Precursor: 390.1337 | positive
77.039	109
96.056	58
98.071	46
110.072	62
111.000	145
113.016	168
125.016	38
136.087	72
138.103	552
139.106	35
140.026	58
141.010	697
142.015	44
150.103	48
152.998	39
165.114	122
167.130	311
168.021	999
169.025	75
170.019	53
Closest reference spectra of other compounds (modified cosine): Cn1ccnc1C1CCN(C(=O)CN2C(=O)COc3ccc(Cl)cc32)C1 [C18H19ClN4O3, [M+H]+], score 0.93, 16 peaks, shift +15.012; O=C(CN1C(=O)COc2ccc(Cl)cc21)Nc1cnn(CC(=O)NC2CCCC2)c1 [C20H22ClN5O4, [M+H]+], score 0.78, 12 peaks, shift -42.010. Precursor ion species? [M+H]+. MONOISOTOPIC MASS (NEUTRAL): 389.1255. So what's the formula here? C18H20ClN5O3. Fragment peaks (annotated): 168.021 C8H7ClNO+; 167.130 C8H15N4+; 165.114 C8H13N4+; 141.010 C7H6ClO+; 138.103 C7H12N3+; 113.016 C6H6Cl+; 111.000 C6H4Cl+; 77.039 C6H5+. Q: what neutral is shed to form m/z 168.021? C10H14N4O2. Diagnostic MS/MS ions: 77.039 = phenyl. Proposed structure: Cc1nc(C2CCCN(C(=O)CN3C(=O)COc4ccc(Cl)cc43)C2)n[nH]1. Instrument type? Bruker timsTOF Pro 2. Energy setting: 60 eV. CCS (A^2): 187.8.
